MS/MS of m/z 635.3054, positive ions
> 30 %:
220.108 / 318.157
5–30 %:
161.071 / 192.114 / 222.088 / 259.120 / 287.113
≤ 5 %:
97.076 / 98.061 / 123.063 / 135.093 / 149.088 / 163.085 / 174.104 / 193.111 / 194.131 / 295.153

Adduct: [2M+H]+
Neutral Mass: 317.1488
Formula: C15H19N5O3
Fragments: 318.157 C15H20N5O3+, 259.120 C13H15N4O2+, 222.088 C10H12N3O3+, 220.108 C11H14N3O2+, 192.114 C10H14N3O+
Groups: amide; lactam; pyrazole
Smiles: Cc1c(C2C(C(=O)NCc3ccno3)CC(=O)N2C)cnn1C
Instrument: Bruker timsTOF Pro 2
Collision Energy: stepped 20/40/60 eV
Ccs: 245.4
